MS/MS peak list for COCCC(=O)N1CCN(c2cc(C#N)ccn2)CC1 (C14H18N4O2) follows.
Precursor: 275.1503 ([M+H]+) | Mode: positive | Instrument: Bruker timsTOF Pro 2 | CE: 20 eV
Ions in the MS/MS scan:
87.0447;0.044,146.0717;0.212,172.0874;0.071,189.1141;1.000,243.1247;0.332,275.1508;0.262
CCS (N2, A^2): 169.7
